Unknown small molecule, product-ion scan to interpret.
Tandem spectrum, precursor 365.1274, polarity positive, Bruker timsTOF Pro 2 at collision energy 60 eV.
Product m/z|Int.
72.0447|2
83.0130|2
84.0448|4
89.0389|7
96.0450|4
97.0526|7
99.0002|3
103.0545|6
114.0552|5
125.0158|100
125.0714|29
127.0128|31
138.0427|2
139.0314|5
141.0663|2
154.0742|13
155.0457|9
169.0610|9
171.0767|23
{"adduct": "[M+H]+", "formula": "C18H21ClN2O4", "groups": "ester, benzene ring, pyrimidine, aryl chloride", "smiles": "CC(C)C(C(=O)OCc1cc(=O)n(C)c(=O)n1C)c1ccc(Cl)cc1"}
